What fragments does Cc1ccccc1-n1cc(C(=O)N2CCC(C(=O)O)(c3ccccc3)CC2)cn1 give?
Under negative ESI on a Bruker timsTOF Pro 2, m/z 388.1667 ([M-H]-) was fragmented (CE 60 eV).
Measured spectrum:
strong (>30%): 129.0583 [C9H7N-] 130.0659 [C9H8N-] 156.0454 [C10H6NO-]
medium (5-30%): 106.0653 116.0501 131.0620 157.0776 [C10H9N2-] 158.0623 [C10H8NO-] 183.0567 [C11H7N2O-] 317.1656
weak (<5%): 156.0841 [C11H10N-] 199.0878 [C12H11N2O-] 213.1047 [C13H13N2O-] 223.0862 [C14H11N2O-] 227.1197 [C14H15N2O-] 313.1271
Ion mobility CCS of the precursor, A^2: 230.2
